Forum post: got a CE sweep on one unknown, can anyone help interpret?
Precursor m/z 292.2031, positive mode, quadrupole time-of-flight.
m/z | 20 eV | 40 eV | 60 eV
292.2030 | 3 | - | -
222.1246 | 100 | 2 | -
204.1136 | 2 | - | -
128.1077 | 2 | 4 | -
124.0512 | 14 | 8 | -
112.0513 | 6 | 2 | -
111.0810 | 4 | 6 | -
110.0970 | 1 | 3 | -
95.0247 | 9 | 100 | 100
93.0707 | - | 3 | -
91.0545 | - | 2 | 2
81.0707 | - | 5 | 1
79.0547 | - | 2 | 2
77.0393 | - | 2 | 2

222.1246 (C11H16N3O2+) is most intense at low collision energy but is overtaken by 95.0247 (C4H3N2O+) at high collision energy.
What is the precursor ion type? [M+H]+
Which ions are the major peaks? 222.1246 C11H16N3O2+; 124.0512 C5H6N3O+; 95.0247 C4H3N2O+
Give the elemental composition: C16H25N3O2
Please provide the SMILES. CCC(CC)n1nccc1C(=O)N1CC2(CCOCC2)C1
What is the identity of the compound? 2-[1-(pentan-3-yl)-1H-pyrazole-5-carbonyl]-7-oxa-2-azaspiro[3.5]nonane
